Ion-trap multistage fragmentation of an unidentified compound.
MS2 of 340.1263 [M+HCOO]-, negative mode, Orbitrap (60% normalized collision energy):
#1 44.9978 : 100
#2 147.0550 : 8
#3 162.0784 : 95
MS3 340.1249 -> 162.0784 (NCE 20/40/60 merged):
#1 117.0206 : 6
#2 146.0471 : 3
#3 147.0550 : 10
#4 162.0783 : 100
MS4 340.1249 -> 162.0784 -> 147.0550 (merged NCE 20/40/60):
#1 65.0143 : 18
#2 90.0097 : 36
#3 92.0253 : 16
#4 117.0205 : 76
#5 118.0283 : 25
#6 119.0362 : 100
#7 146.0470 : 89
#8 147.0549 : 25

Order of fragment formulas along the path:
C13H18N5O6- -(C6H10O6)-> C7H8N5- -(CH3)-> C6H5N5-
Q: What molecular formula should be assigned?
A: C12H17N5O4
Q: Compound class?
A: Nucleosides, nucleotides, and analogues > Purine nucleosides
Q: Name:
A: N6,N6-Dimethyladenosine
Q: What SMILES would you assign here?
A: CN(C)c1ncnc2c1ncn2C1OC(CO)C(O)C1O
